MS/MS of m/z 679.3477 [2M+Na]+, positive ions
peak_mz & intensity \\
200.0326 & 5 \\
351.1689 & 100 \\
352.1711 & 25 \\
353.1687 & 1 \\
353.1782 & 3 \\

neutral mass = 328.1787
formula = C19H24N2O3
smiles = c1c(NC(C)=O)ccc(O)c1C(=O)N1CC2CC3CC(C2)CC1C3
instrument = Bruker timsTOF Pro 2
collision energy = 60 eV
ccs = 264.1
